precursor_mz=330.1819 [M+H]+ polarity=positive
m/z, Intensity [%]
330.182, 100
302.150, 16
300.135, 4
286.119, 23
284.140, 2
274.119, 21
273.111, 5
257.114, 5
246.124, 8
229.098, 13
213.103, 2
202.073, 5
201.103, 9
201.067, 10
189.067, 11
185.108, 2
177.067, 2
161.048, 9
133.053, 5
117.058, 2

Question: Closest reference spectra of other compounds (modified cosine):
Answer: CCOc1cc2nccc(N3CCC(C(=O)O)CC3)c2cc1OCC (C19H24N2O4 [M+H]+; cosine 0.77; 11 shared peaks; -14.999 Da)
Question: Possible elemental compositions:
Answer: C18H23N3O3 (+2.1 ppm), C13H23F4N3O2 (+6.0 ppm), C13H29FNO5P (-6.4 ppm), C12H28ClN3O5 (+8.7 ppm), C16H22F3N3O (+9.5 ppm); 35 CHNOPSFCl formulas within 10 ppm
Question: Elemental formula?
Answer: C18H23N3O3
Question: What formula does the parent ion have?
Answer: C18H24N3O3+
Question: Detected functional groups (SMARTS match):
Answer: amide; benzene ring; pyridine; pyrrolidine
Question: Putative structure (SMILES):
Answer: CCOc1cc2nccc(N3CCC(C(N)=O)C3)c2cc1OCC
Question: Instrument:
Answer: Bruker timsTOF Pro 2
Question: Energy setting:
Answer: 20/40/60 eV combined
Question: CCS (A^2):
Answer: 183.1
